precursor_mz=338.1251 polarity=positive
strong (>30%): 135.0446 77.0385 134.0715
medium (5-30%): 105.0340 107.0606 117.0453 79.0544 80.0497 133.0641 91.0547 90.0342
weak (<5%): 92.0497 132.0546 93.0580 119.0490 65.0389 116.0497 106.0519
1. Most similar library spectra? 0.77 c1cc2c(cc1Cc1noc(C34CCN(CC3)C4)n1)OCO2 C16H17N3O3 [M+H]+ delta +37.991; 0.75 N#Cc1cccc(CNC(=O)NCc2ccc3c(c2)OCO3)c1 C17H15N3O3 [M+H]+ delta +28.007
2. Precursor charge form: [M+H]+
3. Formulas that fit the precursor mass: C17H15N5O3 (+1.0 ppm), C10H21F2NO9 (-1.8 ppm), C13H24Cl2F3NO (-2.6 ppm), C10H20FN7OS2 (+7.0 ppm), C14H25ClNO4P (-9.3 ppm); 60 CHNOPSFCl formulas within 10 ppm
4. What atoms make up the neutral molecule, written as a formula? C17H15N5O3
5. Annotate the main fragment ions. 135.0446 C8H7O2+, 105.0340 C7H5O+, 77.0385 C6H5+
6. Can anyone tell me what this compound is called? 3-(1,3-dioxaindan-5-yl)-N-[3-(1H-1,2,3,4-tetrazol-1-yl)phenyl]propanamide
7. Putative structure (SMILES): O=C(CCc1ccc2c(c1)OCO2)Nc1cccc(-n2cnnn2)c1
8. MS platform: Bruker timsTOF Pro 2
9. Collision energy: 60 eV
10. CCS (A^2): 182.8
